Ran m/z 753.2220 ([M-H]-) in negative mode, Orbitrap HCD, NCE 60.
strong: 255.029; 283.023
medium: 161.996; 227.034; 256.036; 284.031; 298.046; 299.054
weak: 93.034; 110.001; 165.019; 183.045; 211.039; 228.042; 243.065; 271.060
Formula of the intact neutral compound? C34H42O19
What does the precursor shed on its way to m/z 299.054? C18H30O13
Which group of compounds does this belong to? Flavonoid glycosides
What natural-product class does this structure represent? Shikimates and Phenylpropanoids > Flavonoids > Flavonols
Assigned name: Catharticin
Putative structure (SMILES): COc1cc(O)c2c(=O)c(OC3OC(COC4OC(C)C(O)C(OC5OC(C)C(O)C(O)C5O)C4O)C(O)C(O)C3O)c(-c3ccc(O)cc3)oc2c1
Name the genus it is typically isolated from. Rhamnus
